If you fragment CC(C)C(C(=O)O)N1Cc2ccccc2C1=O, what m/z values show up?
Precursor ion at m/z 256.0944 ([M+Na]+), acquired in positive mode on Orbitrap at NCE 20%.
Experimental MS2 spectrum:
171.0639 14 C9H10NNaO+
210.0178 7
215.0539 39 C10H10NNaO3+
256.0940 100 C13H15NNaO3+
